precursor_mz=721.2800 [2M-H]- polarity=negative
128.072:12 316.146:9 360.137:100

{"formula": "C18H20FN3O4", "smiles": "Cc1ccc(-c2noc(CCC(=O)N3CCCCC3C(=O)O)n2)cc1F", "instrument": "Bruker timsTOF Pro 2", "collision_energy": "40 eV", "ccs": "252.6"}
